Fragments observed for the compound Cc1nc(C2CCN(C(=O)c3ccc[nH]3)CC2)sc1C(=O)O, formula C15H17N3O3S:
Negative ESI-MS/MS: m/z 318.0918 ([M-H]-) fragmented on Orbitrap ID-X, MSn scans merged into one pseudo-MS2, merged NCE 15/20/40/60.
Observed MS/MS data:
strong (>30%): 274.102 66.035
medium (5-30%): 109.041 70.996 41.998 135.057
weak (<5%): 181.081 199.075 92.051 98.007 240.114
